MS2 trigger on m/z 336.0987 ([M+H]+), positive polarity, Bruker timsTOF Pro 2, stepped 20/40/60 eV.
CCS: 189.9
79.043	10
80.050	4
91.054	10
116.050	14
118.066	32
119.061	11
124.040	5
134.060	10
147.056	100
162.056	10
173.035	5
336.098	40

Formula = C18H13N3O4
Precursor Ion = C18H14N3O4+
Smiles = C(=O)(c1cc(-c2ccncc2)on1)N1CC(C(=O)O)c2ccccc21
